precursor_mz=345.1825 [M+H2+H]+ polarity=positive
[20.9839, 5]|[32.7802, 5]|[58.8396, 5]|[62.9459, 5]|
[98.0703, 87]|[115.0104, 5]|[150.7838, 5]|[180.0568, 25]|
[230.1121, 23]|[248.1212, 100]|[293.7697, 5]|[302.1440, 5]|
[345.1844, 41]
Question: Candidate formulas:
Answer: C17H19FN6O (-2.5 ppm), C9H21ClF2N10 (-3.4 ppm), C15H24FN4O2P (-7.4 ppm); 58 CHNOPSFCl formulas within 10 ppm
Question: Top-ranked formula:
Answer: C17H19FN6O
Question: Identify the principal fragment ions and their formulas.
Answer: 248.1212 C13H15FN3O+; 180.0568 C8H7FN3O+; 98.0703 C4H8N3+
Question: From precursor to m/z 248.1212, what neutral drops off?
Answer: C4H7N3
Question: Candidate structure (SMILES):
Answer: Cc1nc(C)n(C2CCCN(C(=O)c3cc(F)cc4[nH]cnc34)C2)n1
Question: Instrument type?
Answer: Bruker timsTOF Pro 2
Question: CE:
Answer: 20 eV
